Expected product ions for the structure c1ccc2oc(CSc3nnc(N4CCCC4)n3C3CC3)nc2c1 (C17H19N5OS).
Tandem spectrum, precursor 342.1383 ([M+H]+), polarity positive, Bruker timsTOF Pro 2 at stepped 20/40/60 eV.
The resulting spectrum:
mz,intensity,formula
104.050,8,C7H6N+
110.071,11,C5H8N3+
132.045,29,C8H6NO+
140.016,17,
168.047,23,
169.054,13,C6H9N4S+
182.063,10,
342.140,100,C17H20N5OS+
